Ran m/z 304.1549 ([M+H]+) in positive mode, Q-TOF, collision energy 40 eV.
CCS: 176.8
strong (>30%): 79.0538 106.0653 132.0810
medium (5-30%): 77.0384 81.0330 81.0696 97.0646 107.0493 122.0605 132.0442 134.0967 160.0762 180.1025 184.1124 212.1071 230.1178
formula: C17H21NO4
smiles: CC(Cc1ccc(NC(=O)C2CC3CCC2O3)cc1)C(=O)O
